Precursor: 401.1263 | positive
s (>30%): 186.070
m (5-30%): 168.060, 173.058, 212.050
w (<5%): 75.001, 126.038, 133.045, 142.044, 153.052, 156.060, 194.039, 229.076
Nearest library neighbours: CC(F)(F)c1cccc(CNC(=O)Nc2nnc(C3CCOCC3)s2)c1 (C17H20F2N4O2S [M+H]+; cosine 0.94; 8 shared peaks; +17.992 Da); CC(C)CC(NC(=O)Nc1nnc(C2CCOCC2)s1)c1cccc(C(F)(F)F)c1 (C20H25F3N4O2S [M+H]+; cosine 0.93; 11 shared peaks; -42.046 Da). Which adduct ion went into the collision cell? [M+H]+. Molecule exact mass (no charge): 400.1181. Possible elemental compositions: C12H23F3O11 (-0.6 ppm), C17H19F3N4O2S (+2.4 ppm), C14H23ClF6N2S (+3.9 ppm), C19H20ClF3N2O2 (+6.2 ppm); 183 CHNOPSFCl formulas within 10 ppm. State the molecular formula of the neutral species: C17H19F3N4O2S. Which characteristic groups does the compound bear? urea; benzene ring; trifluoromethyl. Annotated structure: CC(NC(=O)Nc1nnc(C2CCOCC2)s1)c1cccc(C(F)(F)F)c1. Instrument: Bruker timsTOF Pro 2. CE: 40 eV. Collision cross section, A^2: 194.4.
